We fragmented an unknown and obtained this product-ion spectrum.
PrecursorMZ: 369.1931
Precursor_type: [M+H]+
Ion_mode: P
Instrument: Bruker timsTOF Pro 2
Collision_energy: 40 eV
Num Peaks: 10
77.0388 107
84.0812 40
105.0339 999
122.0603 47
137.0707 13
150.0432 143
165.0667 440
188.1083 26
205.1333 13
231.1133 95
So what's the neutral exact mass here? 368.1848
The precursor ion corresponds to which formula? C20H25N4O3+
Which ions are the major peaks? 165.0667 C8H9N2O2+, 150.0432 C7H6N2O2+, 105.0339 C7H5O+
Looking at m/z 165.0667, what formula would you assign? C8H9N2O2+
For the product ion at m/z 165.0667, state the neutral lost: C12H16N2O
Are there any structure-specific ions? 105.0339 = benzoyl, 84.0812 = tetrahydropyridinium (piperidine type), 77.0388 = phenyl
Formula: C20H24N4O3
What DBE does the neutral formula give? 11
Functional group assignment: amide; methoxy; urea; benzene ring; pyridine; piperidine
Best-matching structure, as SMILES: COc1ncc(C)cc1NC(=O)N1CCC(NC(=O)c2ccccc2)CC1
Known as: 4-benzamido-N-(2-methoxy-5-methylpyridin-3-yl)piperidine-1-carboxamide
